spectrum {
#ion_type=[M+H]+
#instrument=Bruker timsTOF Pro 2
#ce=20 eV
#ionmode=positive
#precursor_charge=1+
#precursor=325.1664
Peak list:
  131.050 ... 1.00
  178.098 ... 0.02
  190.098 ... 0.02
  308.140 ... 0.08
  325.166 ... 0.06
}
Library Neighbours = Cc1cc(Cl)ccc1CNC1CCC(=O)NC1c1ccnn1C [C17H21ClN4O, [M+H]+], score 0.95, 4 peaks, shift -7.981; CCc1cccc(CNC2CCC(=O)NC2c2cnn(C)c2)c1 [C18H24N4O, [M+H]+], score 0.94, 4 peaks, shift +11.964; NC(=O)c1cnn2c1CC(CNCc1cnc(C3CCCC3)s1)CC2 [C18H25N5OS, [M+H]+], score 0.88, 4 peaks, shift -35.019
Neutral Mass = 324.1586
Candidate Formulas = C11H20N10S (-0.6 ppm), C18H20N4O2 (+1.5 ppm), C12H22F2N4O4 (-5.5 ppm), C17H24O6 (+5.7 ppm); 35 CHNOPSFCl formulas within 10 ppm
Formula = C18H20N4O2
Groups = amide; secondary amine; benzene ring; furan; pyrazole
Smiles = NC(=O)c1cnn2c1CC(CNCc1cc3ccccc3o1)CC2
